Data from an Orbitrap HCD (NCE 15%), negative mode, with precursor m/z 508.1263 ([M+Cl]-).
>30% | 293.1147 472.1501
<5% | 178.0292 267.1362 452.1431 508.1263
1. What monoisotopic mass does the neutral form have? 473.1587
2. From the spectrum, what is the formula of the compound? C22H19F4N7O
3. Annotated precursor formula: C22H19ClF4N7O-
4. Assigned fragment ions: 472.1501 C22H18F4N7O-, 267.1362 C14H15N6-
5. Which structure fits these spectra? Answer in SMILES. c1c(C(F)(F)F)ccc(F)c1NC(=O)Nc1ccc(-c2nn(C(C)C)c3ncnc(N)c23)cc1
6. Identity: AD80
